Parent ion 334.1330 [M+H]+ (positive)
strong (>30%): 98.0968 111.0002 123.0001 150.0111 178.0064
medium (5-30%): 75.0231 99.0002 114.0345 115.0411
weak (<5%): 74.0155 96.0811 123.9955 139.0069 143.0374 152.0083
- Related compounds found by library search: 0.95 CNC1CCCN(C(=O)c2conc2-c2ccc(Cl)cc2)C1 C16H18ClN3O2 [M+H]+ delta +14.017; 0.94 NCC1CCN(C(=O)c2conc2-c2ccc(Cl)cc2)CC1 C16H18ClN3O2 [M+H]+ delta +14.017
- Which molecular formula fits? C17H20ClN3O2
- What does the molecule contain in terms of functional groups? amide; secondary amine; benzene ring; piperidine; aryl chloride
- Proposed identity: ({1-[3-(4-chlorophenyl)-1,2-oxazole-4-carbonyl]piperidin-4-yl}methyl)(methyl)amine
- Annotation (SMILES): C1CC(CNC)CCN1C(=O)c1conc1-c1ccc(Cl)cc1
- MS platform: Bruker timsTOF Pro 2
- Which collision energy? 60 eV
